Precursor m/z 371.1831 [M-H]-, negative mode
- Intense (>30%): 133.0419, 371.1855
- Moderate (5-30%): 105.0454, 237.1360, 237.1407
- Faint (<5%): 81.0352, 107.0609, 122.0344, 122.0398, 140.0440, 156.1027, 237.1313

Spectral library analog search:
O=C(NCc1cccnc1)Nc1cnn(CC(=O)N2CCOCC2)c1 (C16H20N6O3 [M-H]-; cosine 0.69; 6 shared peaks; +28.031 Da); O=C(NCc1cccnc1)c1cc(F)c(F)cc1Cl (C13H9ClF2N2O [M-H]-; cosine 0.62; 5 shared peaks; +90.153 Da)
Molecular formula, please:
C18H24N6O3
Precursor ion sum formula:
C18H23N6O3-
Fragmentation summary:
237.1360 C11H17N4O2-; 133.0419 C7H5N2O-; 122.0344 C5H4N3O-; 105.0454 C6H5N2-
Please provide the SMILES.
CC1CN(C(=O)Cn2cc(NC(=O)NCc3cccnc3)cn2)CC(C)O1
Instrument:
Bruker timsTOF Pro 2
CE:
20 eV
CCS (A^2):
190.6
